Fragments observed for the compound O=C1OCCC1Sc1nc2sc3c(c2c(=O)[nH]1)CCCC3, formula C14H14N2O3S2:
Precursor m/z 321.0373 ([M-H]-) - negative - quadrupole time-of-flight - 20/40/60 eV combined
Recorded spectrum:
ions = {237.017: 100, 321.037: 37, 287.051: 6, 215.029: 6, 243.060: 5, 277.048: 5, 203.029: 3, 231.059: 2}
